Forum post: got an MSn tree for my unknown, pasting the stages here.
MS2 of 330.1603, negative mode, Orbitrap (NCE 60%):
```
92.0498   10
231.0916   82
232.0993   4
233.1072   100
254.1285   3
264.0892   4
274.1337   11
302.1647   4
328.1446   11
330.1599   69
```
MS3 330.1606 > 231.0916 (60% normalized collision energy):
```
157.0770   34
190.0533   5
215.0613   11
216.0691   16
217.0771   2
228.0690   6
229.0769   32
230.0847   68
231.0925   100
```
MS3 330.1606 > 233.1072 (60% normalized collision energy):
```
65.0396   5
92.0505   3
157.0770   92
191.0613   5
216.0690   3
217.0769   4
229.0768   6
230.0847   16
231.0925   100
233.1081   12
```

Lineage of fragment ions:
C21H20N3O- -(C5H9NO)-> C16H11N2-
C21H20N3O- -(C5H7NO)-> C16H13N2-
ADDUCT	[M-H]-
FORMULA	C21H21N3O
SMILES	c1(C)ccc2nc(C(=O)N3CCCC3)cc(Nc3ccccc3)c2c1
